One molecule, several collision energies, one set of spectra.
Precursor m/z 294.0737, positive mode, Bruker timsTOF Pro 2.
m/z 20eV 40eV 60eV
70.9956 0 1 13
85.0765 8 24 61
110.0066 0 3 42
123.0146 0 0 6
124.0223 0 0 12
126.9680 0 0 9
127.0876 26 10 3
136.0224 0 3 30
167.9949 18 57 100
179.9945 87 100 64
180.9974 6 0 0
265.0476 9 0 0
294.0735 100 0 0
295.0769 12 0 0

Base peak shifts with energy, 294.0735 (C13H16N3OS2+) first, then 167.9949 (C7H6NS2+) at the top of the ramp.
Precursor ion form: [M+H]+
Give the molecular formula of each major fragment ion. 179.9945 C8H6NS2+, 167.9949 C7H6NS2+, 136.0224 C7H6NS+, 127.0876 C6H11N2O+, 124.0223 C6H6NS+, 110.0066 C5H4NS+, 85.0765 C4H9N2+
Which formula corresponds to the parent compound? C13H15N3OS2
What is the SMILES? O=C1CCN(Cc2cnc(-c3cccs3)s2)CCN1
